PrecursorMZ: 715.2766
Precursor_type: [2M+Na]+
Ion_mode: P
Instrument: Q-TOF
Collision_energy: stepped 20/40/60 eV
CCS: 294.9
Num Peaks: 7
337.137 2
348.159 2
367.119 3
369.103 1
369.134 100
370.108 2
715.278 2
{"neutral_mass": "346.1441", "formula": "C17H19FN4O3"}
